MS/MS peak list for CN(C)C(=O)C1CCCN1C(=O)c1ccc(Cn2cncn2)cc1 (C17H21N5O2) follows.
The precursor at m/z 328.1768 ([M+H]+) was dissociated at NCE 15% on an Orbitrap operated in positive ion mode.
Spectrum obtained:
186.0665; 287 (C10H8N3O+)
255.1243; 1000 (C14H15N4O+)
283.1195; 361 (C15H15N4O2+)
